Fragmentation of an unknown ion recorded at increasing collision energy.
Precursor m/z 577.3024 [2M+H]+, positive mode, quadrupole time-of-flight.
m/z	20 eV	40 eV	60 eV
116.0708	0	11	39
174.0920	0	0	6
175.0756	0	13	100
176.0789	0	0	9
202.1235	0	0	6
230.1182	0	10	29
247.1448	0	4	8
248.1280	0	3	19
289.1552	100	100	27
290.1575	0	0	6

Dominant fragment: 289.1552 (C16H21N2O3+) at low energy, 175.0756 (C11H11O2+) at high energy.
Q: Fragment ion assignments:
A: 289.1552 C16H21N2O3+, 230.1182 C14H16NO2+, 175.0756 C11H11O2+
Q: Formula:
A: C16H20N2O3
Q: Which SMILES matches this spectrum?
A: CC(=O)N1CC(NC(=O)c2ccc3c(c2)CC(C)(C)O3)C1
Q: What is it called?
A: N-(1-acetylazetidin-3-yl)-2,2-dimethyl-2,3-dihydro-1-benzofuran-5-carboxamide
